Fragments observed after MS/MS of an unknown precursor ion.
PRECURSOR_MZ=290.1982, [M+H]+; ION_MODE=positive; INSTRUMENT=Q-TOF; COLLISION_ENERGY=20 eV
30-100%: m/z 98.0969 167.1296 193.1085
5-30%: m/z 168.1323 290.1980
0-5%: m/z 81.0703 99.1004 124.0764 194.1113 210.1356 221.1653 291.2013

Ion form [M+H]+; neutral M computed as 290.1982 - 1.0073 = 289.1909.
Of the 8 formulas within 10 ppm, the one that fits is C15H23N5O (+2.3 ppm, RDBE 7).
What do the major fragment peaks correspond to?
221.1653 C13H21N2O+, loss of C2H3N3
193.1085 C9H13N4O+, loss of C6H11N
167.1296 C8H15N4+, loss of C7H9NO
98.0969 C6H12N+, loss of C9H12N4O
Substructures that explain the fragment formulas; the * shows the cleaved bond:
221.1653 *CC1CCN(C(=O)NC2CC=CCC2)CC1
193.1085 *C(=O)N1CCC(Cn2cncn2)CC1
167.1296 *N1CCC(Cn2cncn2)CC1
98.0969 *NC1CC=CCC1
Best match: N-(cyclohex-3-en-1-yl)-4-[(1H-1,2,4-triazol-1-yl)methyl]piperidine-1-carboxamide (C15H23N5O), SMILES O=C(NC1CC=CCC1)N1CCC(Cn2cncn2)CC1
FYI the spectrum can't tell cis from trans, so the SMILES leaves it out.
